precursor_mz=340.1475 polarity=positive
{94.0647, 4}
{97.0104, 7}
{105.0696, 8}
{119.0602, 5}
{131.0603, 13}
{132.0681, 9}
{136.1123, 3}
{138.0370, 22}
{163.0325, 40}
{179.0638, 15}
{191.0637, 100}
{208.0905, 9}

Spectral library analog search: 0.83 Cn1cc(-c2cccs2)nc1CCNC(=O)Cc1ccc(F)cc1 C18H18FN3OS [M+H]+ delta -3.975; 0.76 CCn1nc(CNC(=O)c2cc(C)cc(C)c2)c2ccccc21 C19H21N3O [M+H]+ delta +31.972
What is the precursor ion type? [M+H]+
Give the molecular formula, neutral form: C19H21N3OS
Note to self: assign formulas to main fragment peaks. 208.0905 C10H14N3S+; 191.0637 C10H11N2S+; 179.0638 C9H11N2S+; 163.0325 C8H7N2S+; 136.1123 C9H14N+; 105.0696 C8H9+; 94.0647 C6H8N+
SMILES: Cn1cc(-c2cccs2)nc1CCNC(=O)CCc1ccccc1
Which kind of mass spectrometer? Orbitrap ID-X
Energy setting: NCE 60%
